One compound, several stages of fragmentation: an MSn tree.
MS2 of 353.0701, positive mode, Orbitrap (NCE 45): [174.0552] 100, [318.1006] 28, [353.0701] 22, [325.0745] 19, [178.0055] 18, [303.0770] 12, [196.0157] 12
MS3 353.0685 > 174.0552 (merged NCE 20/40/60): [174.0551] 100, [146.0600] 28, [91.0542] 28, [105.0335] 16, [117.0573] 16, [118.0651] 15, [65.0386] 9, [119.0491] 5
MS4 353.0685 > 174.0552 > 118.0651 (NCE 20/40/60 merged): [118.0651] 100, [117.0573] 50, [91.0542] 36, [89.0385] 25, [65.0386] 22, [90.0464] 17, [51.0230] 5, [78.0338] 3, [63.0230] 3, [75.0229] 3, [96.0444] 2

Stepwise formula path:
C19H14ClN2O3+ -(C9H6ClNO)-> C10H8NO2+ -(C2O2)-> C8H8N+
Precursor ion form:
[M+H]+
Formula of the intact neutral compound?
C19H13ClN2O3
Best-matching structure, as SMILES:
Cn1c2c(c3cc(O)ccc31)C(=O)C(Nc1ccc(Cl)cc1)=CC2=O
Compound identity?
Antifungal agent 1
